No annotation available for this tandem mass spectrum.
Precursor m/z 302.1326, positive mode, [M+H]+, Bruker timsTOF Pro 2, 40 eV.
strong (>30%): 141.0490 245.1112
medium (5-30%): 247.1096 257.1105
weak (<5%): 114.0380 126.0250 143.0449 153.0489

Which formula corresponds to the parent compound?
C16H19N3OS
SMILES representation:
CN(C(=O)CN)c1nc2c(s1)CC(c1ccccc1)CC2
